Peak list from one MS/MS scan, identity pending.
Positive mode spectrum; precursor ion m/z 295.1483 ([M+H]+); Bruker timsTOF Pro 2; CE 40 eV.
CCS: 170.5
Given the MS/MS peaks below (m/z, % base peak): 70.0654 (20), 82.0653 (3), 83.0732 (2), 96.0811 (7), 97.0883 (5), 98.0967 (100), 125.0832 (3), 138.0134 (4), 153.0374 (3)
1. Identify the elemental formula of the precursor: C15H23N2O2S+
2. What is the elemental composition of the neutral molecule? C15H22N2O2S
3. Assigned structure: COc1cccc(SCC(=O)NC2CCCN(C)C2)c1
